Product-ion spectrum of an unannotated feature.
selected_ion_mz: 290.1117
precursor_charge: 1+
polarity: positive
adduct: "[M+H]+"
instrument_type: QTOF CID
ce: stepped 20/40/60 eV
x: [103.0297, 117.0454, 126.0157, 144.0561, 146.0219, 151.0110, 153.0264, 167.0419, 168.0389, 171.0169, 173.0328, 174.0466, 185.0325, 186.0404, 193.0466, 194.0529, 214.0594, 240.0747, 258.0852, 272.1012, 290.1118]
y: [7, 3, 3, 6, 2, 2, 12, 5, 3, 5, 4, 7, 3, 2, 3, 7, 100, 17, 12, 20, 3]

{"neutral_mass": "289.1038", "fragments": "272.1012 C12H13F3N3O+, 258.0852 C11H11F3N3O+, 240.0747 C11H9F3N3+, 214.0594 C9H7F3N3+, 194.0529 C9H6F2N3+, 174.0466 C9H5FN3+, 153.0264 C7H3F2N2+, 144.0561 C8H6N3+", "neutral_losses": "H2O (water) to 272.1012; CH4O (methanol) to 258.0852", "formula": "C12H14F3N3O2", "groups": "alcohol; methoxy; aniline nitrogen; nitrile; pyridine; trifluoromethyl", "smiles": "COCC(O)CN(C)c1nc(C(F)(F)F)ccc1C#N"}
